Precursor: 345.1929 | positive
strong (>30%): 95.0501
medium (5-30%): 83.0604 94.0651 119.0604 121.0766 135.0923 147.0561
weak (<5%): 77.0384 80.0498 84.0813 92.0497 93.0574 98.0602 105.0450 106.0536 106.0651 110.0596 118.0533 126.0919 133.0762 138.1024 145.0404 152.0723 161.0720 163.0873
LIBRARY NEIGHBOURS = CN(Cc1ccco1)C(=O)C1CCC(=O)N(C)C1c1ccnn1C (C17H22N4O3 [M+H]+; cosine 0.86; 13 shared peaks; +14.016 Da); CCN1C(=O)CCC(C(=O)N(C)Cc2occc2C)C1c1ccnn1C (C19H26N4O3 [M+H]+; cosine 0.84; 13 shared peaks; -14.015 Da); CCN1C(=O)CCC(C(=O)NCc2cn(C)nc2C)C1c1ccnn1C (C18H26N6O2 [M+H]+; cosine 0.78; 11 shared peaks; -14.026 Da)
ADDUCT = [M+H]+
CANDIDATE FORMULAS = C11H24N10OS (+0.3 ppm), C18H24N4O3 (+2.3 ppm), C12H29ClN4O5 (+8.6 ppm); 41 CHNOPSFCl formulas within 10 ppm
FORMULA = C18H24N4O3
FRAGMENTS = 147.0561 C8H7N2O+; 135.0923 C8H11N2+; 133.0762 C8H9N2+; 121.0766 C7H9N2+; 119.0604 C7H7N2+; 95.0501 C6H7O+; 94.0651 C6H8N+; 83.0604 C4H7N2+
SMILES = CCN1C(=O)CCC(C(=O)NCc2occc2C)C1c1ccnn1C
INSTRUMENT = Bruker timsTOF Pro 2
COLLISION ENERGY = 60 eV
CCS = 182.9
